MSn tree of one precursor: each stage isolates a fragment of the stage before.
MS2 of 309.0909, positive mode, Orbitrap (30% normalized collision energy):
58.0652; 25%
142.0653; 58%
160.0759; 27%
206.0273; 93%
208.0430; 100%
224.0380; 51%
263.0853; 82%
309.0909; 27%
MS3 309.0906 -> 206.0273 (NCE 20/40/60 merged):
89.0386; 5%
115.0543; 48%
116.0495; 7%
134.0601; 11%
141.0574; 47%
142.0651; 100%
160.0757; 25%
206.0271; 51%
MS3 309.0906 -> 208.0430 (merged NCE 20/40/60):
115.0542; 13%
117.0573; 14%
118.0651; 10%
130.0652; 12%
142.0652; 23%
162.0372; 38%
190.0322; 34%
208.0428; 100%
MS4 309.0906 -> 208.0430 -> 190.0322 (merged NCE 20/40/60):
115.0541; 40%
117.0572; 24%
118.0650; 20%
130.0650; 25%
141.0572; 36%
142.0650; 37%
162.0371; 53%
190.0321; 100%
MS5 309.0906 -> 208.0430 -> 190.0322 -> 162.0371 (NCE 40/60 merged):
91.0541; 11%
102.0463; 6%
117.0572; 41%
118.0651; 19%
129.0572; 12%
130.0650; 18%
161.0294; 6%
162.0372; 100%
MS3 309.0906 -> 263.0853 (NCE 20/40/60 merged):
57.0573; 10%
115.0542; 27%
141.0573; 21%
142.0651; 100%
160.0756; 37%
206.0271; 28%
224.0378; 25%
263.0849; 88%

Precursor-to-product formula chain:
C14H17N2O4S+ -(C4H9NO2)-> C10H8NO2S+
C14H17N2O4S+ -(C4H7NO2)-> C10H10NO2S+ -(H2O)-> C10H8NOS+ -(CO)-> C9H8NS+
C14H17N2O4S+ -(CH2O2)-> C13H15N2O2S+
Precursor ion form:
[M+H]+
Give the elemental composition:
C14H16N2O4S
Deduced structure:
Cc1cc(S(=O)(=O)N(C)C(C)C(=O)O)c2ncccc2c1
